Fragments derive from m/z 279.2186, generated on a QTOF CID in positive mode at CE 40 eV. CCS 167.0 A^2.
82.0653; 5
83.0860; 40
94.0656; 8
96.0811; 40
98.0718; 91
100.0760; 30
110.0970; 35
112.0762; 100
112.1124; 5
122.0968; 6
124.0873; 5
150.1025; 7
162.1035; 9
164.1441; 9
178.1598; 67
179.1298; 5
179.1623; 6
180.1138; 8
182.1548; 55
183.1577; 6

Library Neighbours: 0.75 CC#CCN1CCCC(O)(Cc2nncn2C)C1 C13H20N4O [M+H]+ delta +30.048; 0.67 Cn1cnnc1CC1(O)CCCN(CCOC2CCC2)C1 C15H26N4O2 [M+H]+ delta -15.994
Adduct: [M+H]+
Formula: C15H26N4O
Precursor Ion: C15H27N4O+
Rdbe: 5
Smiles: CCC=CCCN1CCCC(O)(Cc2nncn2C)C1
